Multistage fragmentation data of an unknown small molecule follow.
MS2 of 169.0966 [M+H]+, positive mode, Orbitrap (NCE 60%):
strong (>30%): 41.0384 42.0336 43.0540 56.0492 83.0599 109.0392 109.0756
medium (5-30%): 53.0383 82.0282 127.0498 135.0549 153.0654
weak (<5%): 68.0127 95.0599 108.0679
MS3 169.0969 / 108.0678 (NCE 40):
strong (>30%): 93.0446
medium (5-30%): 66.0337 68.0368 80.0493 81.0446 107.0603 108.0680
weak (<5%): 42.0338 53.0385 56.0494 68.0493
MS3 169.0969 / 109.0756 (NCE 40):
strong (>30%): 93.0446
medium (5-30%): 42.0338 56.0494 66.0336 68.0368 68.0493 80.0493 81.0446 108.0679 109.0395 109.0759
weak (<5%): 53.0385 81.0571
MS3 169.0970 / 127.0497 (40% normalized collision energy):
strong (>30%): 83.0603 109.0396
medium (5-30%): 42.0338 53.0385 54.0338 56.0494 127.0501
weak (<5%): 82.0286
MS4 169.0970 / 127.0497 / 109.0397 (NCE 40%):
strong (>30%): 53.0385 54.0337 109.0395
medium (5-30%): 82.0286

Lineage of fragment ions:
C8H13N2O2+, minus C2H5O2 gives C6H8N2+
C8H13N2O2+, minus C2H4O2 gives C6H9N2+
C8H13N2O2+, minus C3H6 gives C5H7N2O2+, minus H2O gives C5H5N2O+
{"formula": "C8H12N2O2", "smiles": "Cc1[nH]nc(C(C)C)c1C(=O)O"}
